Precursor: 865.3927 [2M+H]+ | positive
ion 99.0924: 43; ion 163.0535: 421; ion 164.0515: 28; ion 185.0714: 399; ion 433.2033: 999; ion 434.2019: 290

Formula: C20H28N6O3S
Structure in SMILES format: Cc1cnn(-c2ccc(C(=O)N3CCN(S(=O)(=O)N4CCN(C)CC4)CC3)cc2)c1
Instrument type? Bruker timsTOF Pro 2
CE: stepped 20/40/60 eV
Collision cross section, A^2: 283.0
